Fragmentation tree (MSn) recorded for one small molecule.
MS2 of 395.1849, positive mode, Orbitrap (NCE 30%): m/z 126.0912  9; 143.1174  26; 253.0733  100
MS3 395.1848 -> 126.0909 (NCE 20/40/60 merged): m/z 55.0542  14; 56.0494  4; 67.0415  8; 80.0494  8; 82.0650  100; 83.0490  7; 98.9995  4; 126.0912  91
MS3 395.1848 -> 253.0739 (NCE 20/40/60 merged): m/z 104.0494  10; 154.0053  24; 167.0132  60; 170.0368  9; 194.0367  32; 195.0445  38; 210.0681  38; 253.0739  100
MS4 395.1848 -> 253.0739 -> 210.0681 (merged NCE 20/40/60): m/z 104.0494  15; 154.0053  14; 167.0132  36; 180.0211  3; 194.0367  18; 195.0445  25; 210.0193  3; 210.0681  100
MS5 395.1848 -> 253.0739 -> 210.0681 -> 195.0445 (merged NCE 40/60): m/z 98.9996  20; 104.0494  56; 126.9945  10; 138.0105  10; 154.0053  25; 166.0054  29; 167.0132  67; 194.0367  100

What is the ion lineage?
C19H28ClN4O3+ -(C12H16ClN3O2)-> C7H12NO+
C19H28ClN4O3+ -(C7H14N2O)-> C12H14ClN2O2+ -(CHNO)-> C11H13ClNO+ -(CH3)-> C10H10ClNO+
Q: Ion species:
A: [M+H]+
Q: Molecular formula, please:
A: C19H27ClN4O3
Q: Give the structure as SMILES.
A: COc1ccc(Cl)cc1N1CCC(NC(=O)N2CCC(CC(N)=O)CC2)C1
